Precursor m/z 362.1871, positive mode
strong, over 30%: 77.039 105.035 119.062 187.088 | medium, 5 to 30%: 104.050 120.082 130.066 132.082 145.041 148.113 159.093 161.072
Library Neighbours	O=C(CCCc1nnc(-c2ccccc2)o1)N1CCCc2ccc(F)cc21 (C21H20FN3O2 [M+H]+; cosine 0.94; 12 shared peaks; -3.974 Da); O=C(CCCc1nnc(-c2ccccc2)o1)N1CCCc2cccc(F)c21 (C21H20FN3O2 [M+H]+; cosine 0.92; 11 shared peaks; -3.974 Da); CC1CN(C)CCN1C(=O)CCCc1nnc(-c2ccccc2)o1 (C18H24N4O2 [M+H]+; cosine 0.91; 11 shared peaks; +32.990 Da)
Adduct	[M+H]+
Formula	C22H23N3O2
Precursor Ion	C22H24N3O2+
Smiles	Cc1cccc2c1N(C(=O)CCCc1nnc(-c3ccccc3)o1)CCC2
Instrument	Bruker timsTOF Pro 2
Collision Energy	60 eV
Ccs	192.4
